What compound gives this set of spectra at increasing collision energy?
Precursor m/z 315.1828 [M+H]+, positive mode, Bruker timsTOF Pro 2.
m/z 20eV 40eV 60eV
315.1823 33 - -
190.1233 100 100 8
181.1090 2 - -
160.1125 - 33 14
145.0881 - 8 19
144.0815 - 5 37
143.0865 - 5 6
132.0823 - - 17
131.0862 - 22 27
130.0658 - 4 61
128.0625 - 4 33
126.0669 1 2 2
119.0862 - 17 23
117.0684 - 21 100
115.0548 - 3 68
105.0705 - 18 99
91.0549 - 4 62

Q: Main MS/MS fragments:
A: 190.1233 C12H16NO+; 160.1125 C11H14N+; 145.0881 C10H11N+; 144.0815 C10H10N+; 132.0823 C9H10N+; 131.0862 C10H11+; 130.0658 C9H8N+; 128.0625 C10H8+
Q: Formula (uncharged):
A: C17H22N4O2
Q: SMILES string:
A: Cc1ccccc1C1CN(Cc2nnc3n2CCOC3)CCO1
